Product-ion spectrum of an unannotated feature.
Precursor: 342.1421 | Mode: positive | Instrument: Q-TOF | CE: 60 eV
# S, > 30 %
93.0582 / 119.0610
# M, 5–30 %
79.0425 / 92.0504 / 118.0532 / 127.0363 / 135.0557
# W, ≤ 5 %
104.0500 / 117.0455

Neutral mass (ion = [M+H]+): 342.1421 - 1.0073 = 341.1348 Da.
Against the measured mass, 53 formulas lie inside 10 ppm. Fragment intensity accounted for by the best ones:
C14H15N9O2 -0.1 ppm, 100%
C16H18F3N3O2 -0.8 ppm, 100%
C19H17F2N3O +2.5 ppm, 100%
C13H19N5O6 +3.8 ppm, 100%
In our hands C19H17F2N3O and C14H15N9O2 covered the product ions equally; we went with C19H17F2N3O (+2.5 ppm, RDBE 12).
Fragments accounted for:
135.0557 C7H7N2O+, loss of C12H11F2N
127.0363 C7H5F2+, loss of C12H13N3O
Annotation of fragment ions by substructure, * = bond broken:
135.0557 *c1noc(C2(*)CCCC2)n1
Structure: Fc1cc(F)cc(C2(c3nc(Cc4cccnc4)no3)CCCC2)c1 (C19H17F2N3O).
